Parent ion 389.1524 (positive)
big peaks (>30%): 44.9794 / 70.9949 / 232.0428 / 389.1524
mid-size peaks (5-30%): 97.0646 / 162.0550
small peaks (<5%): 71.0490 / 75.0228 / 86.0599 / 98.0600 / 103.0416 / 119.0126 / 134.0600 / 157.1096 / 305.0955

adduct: [M+H]+
candidate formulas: C19H26ClFO5 (-0.4 ppm), C20H24N2O4S (-1.4 ppm), C10H20ClF3N10O (-2.8 ppm), C13H24N8O2S2 (-3.2 ppm), C14H29ClN2O6S (+4.2 ppm); 64 CHNOPSFCl formulas within 5 ppm
formula: C20H24N2O4S
fragments: 232.0428 C12H10NO2S+, 98.0600 C5H8NO+, 97.0646 C6H9O+
smiles: COC(=O)c1ccc(-c2nc(CN3CCOC(C4CCCO4)C3)cs2)cc1
instrument: Orbitrap ID-X, MSn scans merged into one pseudo-MS2
collision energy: NCE 20/40/45/60 merged
